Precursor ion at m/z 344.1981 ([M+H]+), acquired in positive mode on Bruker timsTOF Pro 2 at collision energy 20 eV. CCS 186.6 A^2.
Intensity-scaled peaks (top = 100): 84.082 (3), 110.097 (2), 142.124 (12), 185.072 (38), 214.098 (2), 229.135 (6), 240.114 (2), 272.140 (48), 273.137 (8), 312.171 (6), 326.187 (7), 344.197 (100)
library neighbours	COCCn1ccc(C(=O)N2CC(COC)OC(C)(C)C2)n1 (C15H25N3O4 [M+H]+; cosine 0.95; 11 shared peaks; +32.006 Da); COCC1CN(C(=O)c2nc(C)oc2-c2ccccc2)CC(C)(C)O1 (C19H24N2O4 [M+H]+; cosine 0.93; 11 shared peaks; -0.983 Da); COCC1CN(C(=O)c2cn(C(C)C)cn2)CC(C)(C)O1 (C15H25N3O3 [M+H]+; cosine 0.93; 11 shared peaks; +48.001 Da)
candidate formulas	C19H25N3O3 (+3.6 ppm), C14H31F2N3S2 (-5.6 ppm), C13H26N7O2P (+6.6 ppm), C16H26F5NO (-7.7 ppm); 39 CHNOPSFCl formulas within 10 ppm
formula	C19H25N3O3
precursor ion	C19H26N3O3+
smiles	COCC1CN(C(=O)c2cc(C)n(-c3ccccc3)n2)CC(C)(C)O1
